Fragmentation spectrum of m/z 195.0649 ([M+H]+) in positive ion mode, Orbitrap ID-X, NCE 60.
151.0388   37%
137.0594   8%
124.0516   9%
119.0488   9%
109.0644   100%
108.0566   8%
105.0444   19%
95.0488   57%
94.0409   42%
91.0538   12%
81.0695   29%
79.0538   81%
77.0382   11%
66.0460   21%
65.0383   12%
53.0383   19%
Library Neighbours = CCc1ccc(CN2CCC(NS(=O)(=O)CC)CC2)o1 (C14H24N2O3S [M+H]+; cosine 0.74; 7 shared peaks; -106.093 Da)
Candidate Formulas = C8H12F2OS (-0.4 ppm), C10H10O4 (-1.5 ppm), C5H11ClN4O2 (+2.9 ppm)
Formula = C10H10O4
Diagnostic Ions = 91.0538 = benzyl/tropylium, 77.0382 = phenyl
Smiles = COc1cc2c(c(OC)c1)C(=O)OC2
Name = 5,7-Dimethoxyphthalide
Reported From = Helichrysum italicum
